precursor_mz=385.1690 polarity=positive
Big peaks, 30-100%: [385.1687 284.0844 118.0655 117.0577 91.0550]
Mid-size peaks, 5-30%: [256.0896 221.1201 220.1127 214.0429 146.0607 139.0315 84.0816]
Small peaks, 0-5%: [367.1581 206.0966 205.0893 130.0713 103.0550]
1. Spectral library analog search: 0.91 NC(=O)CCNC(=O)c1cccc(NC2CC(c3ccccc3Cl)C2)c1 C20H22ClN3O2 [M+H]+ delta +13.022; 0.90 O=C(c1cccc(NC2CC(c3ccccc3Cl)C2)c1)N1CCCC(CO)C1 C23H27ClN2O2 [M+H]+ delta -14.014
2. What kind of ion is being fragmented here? [M+H]+
3. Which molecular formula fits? C22H25ClN2O2
4. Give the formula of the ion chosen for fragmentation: C22H26ClN2O2+
5. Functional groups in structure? amide; alcohol; aniline nitrogen; benzene ring; piperidine; aryl chloride
6. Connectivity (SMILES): O=C(c1cccc(NC2CC(c3ccccc3Cl)C2)c1)N1CCCC(O)C1
7. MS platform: Bruker timsTOF Pro 2
8. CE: stepped 20/40/60 eV
9. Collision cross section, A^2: 199.3
